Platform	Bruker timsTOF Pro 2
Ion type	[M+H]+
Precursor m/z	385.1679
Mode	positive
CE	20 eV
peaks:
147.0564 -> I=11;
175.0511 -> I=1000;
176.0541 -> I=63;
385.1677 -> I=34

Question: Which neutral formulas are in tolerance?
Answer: C17H22F2N4O4 (-0.7 ppm), C17H28ClF3N2S (-2.0 ppm), C20H21FN4O3 (+2.2 ppm), C13H29N4O5PS (+2.6 ppm), C11H25ClN8O5 (-7.9 ppm); 96 CHNOPSFCl formulas within 10 ppm
Question: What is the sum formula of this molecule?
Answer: C20H21FN4O3
Question: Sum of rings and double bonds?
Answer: 12
Question: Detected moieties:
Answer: amide; methoxy; aniline nitrogen; benzene ring; piperazine; imidazole; aryl fluoride
Question: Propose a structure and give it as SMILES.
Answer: COc1cc(N2CCN(C(=O)c3ccc4c(c3)[nH]c(=O)n4C)CC2)ccc1F
